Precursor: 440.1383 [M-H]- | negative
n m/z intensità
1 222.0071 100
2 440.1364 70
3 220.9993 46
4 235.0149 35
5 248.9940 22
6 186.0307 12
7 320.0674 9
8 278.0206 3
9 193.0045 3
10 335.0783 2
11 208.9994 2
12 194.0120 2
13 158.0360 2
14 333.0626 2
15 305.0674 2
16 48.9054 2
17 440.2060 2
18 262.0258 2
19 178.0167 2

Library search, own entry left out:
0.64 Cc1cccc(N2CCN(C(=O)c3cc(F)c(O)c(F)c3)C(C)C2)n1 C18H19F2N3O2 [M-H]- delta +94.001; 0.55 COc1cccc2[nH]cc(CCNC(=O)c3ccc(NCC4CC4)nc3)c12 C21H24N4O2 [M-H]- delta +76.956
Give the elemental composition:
C23H24ClN3O4
What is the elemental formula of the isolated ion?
C23H23ClN3O4-
Detected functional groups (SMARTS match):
amide, phenol, tertiary amine, benzene ring, pyridine, piperazine, aryl chloride
Structural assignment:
Cc1c(CC(=O)N2CCN(CCc3ccccn3)CC2)c(=O)oc2cc(O)c(Cl)cc12
Instrument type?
Orbitrap ID-X
Which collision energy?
NCE 20/60 merged
